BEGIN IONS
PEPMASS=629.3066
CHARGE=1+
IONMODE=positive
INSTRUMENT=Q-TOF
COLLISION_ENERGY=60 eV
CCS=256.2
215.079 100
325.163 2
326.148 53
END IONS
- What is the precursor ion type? [2M+Na]+
- What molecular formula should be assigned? C16H21N3O3
- What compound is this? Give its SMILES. c1(C(C)(C)C)nc(C)c(C(=O)N(C)Cc2ccco2)c(=O)[nH]1
